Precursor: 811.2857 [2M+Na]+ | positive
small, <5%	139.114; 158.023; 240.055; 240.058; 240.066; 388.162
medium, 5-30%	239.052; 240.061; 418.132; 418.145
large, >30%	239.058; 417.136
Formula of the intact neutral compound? C18H23FN4O3S. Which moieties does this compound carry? sulfone; tertiary amine; benzene ring; aryl fluoride. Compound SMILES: O=S1(=O)CCN(Cc2cn(C3(c4ccc(F)cc4)CCOCC3)nn2)CC1. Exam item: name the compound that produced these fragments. 4-({1-[4-(4-fluorophenyl)oxan-4-yl]-1H-1,2,3-triazol-4-yl}methyl)-1lambda6-thiomorpholine-1,1-dione. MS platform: Bruker timsTOF Pro 2. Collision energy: 60 eV. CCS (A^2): 273.0.
